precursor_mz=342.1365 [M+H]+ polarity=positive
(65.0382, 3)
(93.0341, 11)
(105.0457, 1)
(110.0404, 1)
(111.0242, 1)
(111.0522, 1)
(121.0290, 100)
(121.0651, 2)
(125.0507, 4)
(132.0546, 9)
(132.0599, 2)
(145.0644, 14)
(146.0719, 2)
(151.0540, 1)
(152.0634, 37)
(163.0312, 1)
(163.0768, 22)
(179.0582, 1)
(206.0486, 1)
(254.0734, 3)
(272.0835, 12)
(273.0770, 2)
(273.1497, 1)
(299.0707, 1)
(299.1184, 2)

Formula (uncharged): C17H16FN5O2
Peak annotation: 163.0768 C10H11O2+; 145.0644 C10H9O+; 121.0290 C7H5O2+
functional_groups: amide; benzene ring; aryl fluoride
Which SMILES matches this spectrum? CC(C)Oc1ccccc1C(=O)Nc1cc(-n2cnnn2)ccc1F
Compound: N-[2-fluoro-5-(1H-1,2,3,4-tetrazol-1-yl)phenyl]-2-(propan-2-yloxy)benzamide
MS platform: Bruker timsTOF Pro 2
Which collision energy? stepped 20/40/60 eV
CCS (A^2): 254.4
